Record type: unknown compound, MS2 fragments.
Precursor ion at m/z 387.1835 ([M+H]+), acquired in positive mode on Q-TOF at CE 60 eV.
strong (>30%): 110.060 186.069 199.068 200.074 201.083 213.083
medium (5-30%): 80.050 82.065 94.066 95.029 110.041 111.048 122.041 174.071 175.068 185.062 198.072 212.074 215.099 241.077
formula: C20H23FN4O3
smiles: c1cc(-n2cc(C3C(CNC(=O)C4CCOC4)CC(=O)N3C)cn2)ccc1F
